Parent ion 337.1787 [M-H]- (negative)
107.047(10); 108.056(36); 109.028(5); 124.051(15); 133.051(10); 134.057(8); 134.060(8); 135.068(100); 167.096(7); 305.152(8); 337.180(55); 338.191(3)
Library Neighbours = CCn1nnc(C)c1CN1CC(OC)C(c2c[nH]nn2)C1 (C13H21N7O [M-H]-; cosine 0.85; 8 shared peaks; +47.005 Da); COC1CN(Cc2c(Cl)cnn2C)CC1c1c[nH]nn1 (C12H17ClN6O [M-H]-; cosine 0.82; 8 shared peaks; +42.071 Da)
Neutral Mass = 338.1855
Formula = C18H22N6O
Fragments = 305.152 C17H17N6-; 167.096 C7H11N4O-; 135.068 C6H7N4-; 133.051 C6H5N4-; 124.051 C5H6N3O-; 108.056 C5H6N3-
Smiles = COC1CN(Cc2cn(C)nc2-c2ccccc2)CC1c1c[nH]nn1
Instrument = Bruker timsTOF Pro 2
Collision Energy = 40 eV
Ccs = 185.4
